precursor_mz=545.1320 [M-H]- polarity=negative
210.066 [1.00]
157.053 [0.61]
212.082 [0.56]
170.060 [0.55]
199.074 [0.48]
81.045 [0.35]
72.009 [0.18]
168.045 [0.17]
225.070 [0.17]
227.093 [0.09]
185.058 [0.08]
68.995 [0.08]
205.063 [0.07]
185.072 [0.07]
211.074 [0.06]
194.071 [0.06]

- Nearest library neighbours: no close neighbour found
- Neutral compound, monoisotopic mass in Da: 546.1394
- Anyone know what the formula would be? C25H22ClF3N6O3
- Precursor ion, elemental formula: C25H21ClF3N6O3-
- Identify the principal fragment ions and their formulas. 212.082 C12H10N3O-; 210.066 C12H8N3O-; 81.045 C4H5N2-
- Molecule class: Amino acids, peptides, and analogues
- Record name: Telotristat
- Translate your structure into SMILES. Cc1ccn(-c2cc(Cl)ccc2C(Oc2cc(-c3ccc(CC(N)C(=O)O)cc3)nc(N)n2)C(F)(F)F)n1
- Which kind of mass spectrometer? Orbitrap ID-X
- CE: NCE 60
